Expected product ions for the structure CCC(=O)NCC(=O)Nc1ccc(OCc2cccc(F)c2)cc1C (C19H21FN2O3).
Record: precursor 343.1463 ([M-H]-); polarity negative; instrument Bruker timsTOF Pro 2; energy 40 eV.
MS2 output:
```text
92.0504   0.03
120.0463   0.13
121.0537   0.29
148.0407   1.00
```
Collision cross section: 195.6
